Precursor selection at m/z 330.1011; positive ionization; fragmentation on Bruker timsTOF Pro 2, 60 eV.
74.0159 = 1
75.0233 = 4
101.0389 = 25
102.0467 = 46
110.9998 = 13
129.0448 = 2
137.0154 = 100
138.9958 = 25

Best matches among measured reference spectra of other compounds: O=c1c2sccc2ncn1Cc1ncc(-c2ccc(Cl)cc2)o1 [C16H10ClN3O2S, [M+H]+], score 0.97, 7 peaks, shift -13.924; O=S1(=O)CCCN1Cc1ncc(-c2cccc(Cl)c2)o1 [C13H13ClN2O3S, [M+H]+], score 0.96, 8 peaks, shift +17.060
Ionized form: [M+H]+
What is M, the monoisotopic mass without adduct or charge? 329.0931
Molecular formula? C17H16ClN3O2
Predicted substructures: alcohol, benzene ring, pyrazole, aryl chloride
Any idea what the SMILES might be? OC1CCc2cnn(Cc3ncc(-c4cccc(Cl)c4)o3)c2C1
Molecule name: 1-{[5-(3-chlorophenyl)-1,3-oxazol-2-yl]methyl}-4,5,6,7-tetrahydro-1H-indazol-6-ol
